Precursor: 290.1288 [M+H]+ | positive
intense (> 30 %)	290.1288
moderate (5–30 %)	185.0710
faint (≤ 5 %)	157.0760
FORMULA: C18H15N3O
FRAGMENTS: 185.0710 C11H9N2O+; 157.0760 C10H9N2+
GROUPS: amide; benzene ring
SMILES: O=C(NCc1ccccc1)c1cnnc(-c2ccccc2)c1
INSTRUMENT: Orbitrap ID-X
COLLISION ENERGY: NCE 20%
